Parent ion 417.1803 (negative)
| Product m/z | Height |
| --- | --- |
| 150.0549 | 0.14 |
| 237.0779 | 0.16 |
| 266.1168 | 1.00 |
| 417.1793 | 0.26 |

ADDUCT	[M-H]-
FORMULA	C25H26N2O4
PRECURSOR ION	C25H25N2O4-
FRAGMENTS	266.1168 C17H16NO2-; 237.0779 C15H11NO2-; 150.0549 C8H8NO2-
SMILES	CCOc1ccc(NC(=O)C(Cc2ccccc2)NC(=O)c2ccc(OC)cc2)cc1
INSTRUMENT	Orbitrap ID-X
COLLISION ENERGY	NCE 20%
